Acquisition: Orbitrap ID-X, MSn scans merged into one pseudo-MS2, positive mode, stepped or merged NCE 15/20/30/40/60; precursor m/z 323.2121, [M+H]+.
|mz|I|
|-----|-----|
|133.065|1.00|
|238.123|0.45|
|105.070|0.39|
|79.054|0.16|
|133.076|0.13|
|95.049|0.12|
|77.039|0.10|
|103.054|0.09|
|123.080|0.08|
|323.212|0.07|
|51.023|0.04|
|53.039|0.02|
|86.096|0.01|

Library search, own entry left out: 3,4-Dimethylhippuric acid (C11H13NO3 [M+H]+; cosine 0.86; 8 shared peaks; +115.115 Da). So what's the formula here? C21H26N2O. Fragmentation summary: 238.123 C16H16NO+, 133.076 C8H9N2+, 133.065 C9H9O+, 105.070 C8H9+, 103.054 C8H7+, 79.054 C6H7+, 77.039 C6H5+, 51.023 C4H3+. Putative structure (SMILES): Cc1ccc(C(=O)Nc2ccc(CN3CCCCC3)cc2)cc1C. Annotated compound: 3,4-dimethyl-N-[4-(1-piperidinylmethyl)phenyl]benzamide.
